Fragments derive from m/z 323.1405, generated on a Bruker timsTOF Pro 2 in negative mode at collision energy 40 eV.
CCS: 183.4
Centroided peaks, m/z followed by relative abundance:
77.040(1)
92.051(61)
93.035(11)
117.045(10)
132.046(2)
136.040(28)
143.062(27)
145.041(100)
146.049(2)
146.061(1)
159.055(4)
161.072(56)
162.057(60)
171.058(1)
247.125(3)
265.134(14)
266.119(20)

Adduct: [M-H]-
Precursor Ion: C19H19N2O3-
Fragments: 266.119 C17H16NO2-; 265.134 C17H17N2O-; 162.057 C9H8NO2-; 161.072 C9H9N2O-; 145.041 C8H5N2O-; 136.040 C7H6NO2-; 93.035 C6H5O-; 92.051 C6H6N-
Formula: C19H20N2O3
Rdbe: 11
Smiles: NC(=O)COc1ccccc1C(=O)NC1CC(c2ccccc2)C1
